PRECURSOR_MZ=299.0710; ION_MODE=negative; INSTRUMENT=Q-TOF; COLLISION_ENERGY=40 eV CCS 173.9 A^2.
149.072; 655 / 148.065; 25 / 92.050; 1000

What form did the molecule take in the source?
[M-H]-
Mass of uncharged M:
300.0780
Which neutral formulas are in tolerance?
C18H14F2S (-0.5 ppm), C12H16N2O5S (+0.9 ppm), C8H9F5N6O (+8.3 ppm); 59 CHNOPSFCl formulas within 10 ppm
Molecular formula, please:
C12H16N2O5S
Determine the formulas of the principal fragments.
149.072 C8H9N2O-; 92.050 C6H6N-
Candidate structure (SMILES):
CCCS(=O)(=O)Nc1ccccc1C(=O)NCC(=O)O
Compound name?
2-{[2-(propane-1-sulfonamido)phenyl]formamido}acetic acid
